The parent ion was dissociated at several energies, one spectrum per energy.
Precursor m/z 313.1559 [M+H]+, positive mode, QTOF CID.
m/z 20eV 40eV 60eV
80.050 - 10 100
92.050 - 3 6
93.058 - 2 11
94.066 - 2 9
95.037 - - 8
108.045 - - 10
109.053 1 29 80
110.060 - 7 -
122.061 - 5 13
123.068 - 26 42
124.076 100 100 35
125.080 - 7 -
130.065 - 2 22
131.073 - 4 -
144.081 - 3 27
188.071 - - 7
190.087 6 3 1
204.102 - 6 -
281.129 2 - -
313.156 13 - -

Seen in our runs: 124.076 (C7H10NO+) tops the low-energy scan, 80.050 (C5H6N+) tops the high-energy scan.
{"fragments": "144.081 C10H10N+; 130.065 C9H8N+; 124.076 C7H10NO+; 123.068 C7H9NO+; 122.061 C7H8NO+; 109.053 C6H7NO+; 93.058 C6H7N+; 80.050 C5H6N+", "formula": "C18H20N2O3", "smiles": "COC(=O)c1cccc2c1CCCN2Cc1cncc(OC)c1", "name": "methyl 1-[(5-methoxypyridin-3-yl)methyl]-1,2,3,4-tetrahydroquinoline-5-carboxylate"}
